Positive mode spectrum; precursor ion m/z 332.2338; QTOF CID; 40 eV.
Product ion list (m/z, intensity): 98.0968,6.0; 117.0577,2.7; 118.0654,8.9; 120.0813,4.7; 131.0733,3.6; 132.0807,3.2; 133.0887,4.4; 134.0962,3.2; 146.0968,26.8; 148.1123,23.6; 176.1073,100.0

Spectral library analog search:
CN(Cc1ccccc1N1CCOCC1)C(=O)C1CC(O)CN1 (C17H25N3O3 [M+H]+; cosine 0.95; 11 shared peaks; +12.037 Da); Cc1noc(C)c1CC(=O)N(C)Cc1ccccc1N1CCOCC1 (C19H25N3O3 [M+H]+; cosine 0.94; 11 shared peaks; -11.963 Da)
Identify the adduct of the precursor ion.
[M+H]+
What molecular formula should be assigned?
C19H29N3O2
Assign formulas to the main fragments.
176.1073 C11H14NO+, 148.1123 C10H14N+, 146.0968 C10H12N+, 133.0887 C9H11N+, 131.0733 C9H9N+, 120.0813 C8H10N+, 118.0654 C8H8N+, 98.0968 C6H12N+
Report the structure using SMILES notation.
CN(Cc1ccccc1N1CCOCC1)C(=O)C1(C)CCCNC1
